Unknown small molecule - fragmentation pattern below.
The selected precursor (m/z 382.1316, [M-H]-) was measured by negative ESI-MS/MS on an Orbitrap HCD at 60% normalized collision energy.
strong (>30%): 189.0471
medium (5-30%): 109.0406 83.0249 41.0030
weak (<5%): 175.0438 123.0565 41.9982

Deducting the [M-H]- adduct from the precursor gives 382.1316 + 1.0073 = 383.1389 Da.
Accurate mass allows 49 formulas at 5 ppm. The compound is C19H18FN5O3 (-1.3 ppm, 13 rings plus double bonds).
Peak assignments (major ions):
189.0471 C10H6FN2O-, loss of C9H11N3O2
123.0565 C6H7N2O-, loss of C13H10FN3O2
109.0406 C5H5N2O-, loss of C14H12FN3O2
41.9982 CNO-, loss of C18H17FN4O2; cyanate
41.0030 C2HO-, loss of C17H16FN5O2
With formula C19H18FN5O3, the structure that explains the spectrum is Cc1cc(=O)n(CC(=O)NCCn2nc(-c3ccc(F)cc3)ccc2=O)cn1.
